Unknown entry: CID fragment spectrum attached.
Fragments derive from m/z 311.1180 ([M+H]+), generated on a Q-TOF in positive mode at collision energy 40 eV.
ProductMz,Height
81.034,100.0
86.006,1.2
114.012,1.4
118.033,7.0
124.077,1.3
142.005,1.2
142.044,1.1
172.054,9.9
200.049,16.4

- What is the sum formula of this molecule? C13H18N4O3S
- Structural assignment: COCCn1cnnc1SCC(=O)N(C)Cc1ccco1
